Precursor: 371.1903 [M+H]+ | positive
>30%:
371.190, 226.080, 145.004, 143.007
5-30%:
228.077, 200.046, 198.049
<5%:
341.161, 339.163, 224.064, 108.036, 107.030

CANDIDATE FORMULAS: C19H28ClFN2O2 (+1.9 ppm), C10H21F3N10O2 (+7.9 ppm), C9H23F5N8O2 (-9.2 ppm); 62 CHNOPSFCl formulas within 10 ppm
FORMULA: C19H28ClFN2O2
FRAGMENTS: 339.163 C18H25ClFN2O+; 226.080 C12H14ClFN+; 224.064 C12H12ClFN+; 198.049 C10H10ClFN+; 143.007 C7H5ClF+
RDBE: 6
SMILES: O1CCC(CNC2CCN(Cc3c(F)cccc3Cl)CC2)(OC)CC1
NAME: 1-[(2-chloro-6-fluorophenyl)methyl]-N-[(4-methoxyoxan-4-yl)methyl]piperidin-4-amine
INSTRUMENT: Bruker timsTOF Pro 2
COLLISION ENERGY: stepped 20/40/60 eV
CCS: 181.2
